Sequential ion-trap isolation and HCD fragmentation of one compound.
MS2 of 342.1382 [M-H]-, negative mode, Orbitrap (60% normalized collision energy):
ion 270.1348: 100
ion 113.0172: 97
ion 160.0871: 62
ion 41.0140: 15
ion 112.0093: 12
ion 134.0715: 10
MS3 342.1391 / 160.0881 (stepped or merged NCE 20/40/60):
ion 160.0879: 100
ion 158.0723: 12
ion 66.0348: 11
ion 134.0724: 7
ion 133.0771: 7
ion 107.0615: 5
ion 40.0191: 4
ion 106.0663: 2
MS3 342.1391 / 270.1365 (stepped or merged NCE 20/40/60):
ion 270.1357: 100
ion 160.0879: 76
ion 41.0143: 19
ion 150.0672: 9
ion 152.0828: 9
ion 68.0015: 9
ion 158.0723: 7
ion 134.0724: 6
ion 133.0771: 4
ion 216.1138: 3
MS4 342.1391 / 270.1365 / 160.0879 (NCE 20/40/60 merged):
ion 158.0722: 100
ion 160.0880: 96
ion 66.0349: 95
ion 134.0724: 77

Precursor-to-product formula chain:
C17H20N5OS-, minus C8H10N2OS gives C9H10N3-
- What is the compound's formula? C17H21N5OS
- What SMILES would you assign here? Cc1csc(NC(=O)C2CCCN(c3cc4c(nn3)CCC4)C2)n1
- Best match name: 1-{5H,6H,7H-cyclopenta[c]pyridazin-3-yl}-N-(4-methyl-1,3-thiazol-2-yl)piperidine-3-carboxamide
